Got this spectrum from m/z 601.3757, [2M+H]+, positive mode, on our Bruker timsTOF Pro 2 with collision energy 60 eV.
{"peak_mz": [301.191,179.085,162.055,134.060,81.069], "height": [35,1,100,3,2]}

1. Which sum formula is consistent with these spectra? C18H24N2O2
2. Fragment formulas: 301.191 C18H25N2O2+; 162.055 C9H8NO2+; 134.060 C8H8NO+
3. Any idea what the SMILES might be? CC(=O)Nc1cccc(C(=O)N2CCCC3CCCCC32)c1
4. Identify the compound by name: N-[3-(decahydroquinoline-1-carbonyl)phenyl]acetamide
